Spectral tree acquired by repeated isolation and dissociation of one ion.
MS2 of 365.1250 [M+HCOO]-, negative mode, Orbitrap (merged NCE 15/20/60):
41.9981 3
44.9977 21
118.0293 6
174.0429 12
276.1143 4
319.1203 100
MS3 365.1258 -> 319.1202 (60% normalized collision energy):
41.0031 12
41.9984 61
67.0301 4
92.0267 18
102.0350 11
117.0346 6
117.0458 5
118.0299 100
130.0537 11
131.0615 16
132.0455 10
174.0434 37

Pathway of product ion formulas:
C19H17N4O4- -(CH2O2)-> C18H15N4O2-
{"formula": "C18H16N4O2", "smiles": "Cn1c(CNC(=O)Cc2noc3ccccc23)nc2ccccc21"}
